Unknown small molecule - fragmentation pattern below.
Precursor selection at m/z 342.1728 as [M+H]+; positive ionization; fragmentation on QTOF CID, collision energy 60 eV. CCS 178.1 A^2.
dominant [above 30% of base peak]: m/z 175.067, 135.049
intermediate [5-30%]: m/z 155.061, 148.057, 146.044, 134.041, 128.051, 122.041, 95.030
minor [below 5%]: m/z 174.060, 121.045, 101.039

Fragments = 175.067 C10H8FN2+; 174.060 C10H7FN2+; 95.030 C6H4F+
Formula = C18H20FN5O
Rdbe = 11
Name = 1-(2-fluorophenyl)-3-{[(4R)-2-(1H-imidazol-2-yl)-4-methoxypyrrolidin-1-yl]methyl}-1H-pyrazole
Smiles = COC1CC(c2ncc[nH]2)N(Cc2ccn(-c3ccccc3F)n2)C1
